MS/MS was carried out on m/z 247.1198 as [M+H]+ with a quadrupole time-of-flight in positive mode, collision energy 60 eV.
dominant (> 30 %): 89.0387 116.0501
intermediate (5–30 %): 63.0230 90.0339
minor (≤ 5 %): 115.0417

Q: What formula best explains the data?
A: C12H14N4O2
Q: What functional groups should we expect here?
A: amide; alcohol; pyridine; pyrazole
Q: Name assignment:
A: N-(3-hydroxypropyl)-5-(pyridin-4-yl)-1H-pyrazole-3-carboxamide
Q: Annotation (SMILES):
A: O=C(NCCCO)c1cc(-c2ccncc2)[nH]n1
